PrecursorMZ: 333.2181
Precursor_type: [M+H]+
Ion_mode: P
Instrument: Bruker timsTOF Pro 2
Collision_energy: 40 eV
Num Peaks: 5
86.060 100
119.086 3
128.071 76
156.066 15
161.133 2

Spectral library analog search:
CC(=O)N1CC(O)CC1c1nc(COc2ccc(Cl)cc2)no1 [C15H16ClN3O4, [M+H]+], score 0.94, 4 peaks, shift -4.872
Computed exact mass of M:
332.2100
Deduce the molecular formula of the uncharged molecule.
C19H28N2O3
Top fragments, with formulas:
156.066 C7H10NO3+, 128.071 C6H10NO2+, 86.060 C4H8NO+
Connectivity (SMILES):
CCc1ccc(C(C)(C)CNC(=O)C2COCCN2C(C)=O)cc1
